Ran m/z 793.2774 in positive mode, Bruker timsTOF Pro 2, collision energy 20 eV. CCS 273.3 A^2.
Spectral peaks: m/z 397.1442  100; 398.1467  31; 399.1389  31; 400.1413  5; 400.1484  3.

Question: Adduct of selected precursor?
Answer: [2M+H]+
Question: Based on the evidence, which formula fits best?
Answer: C21H21ClN4O2
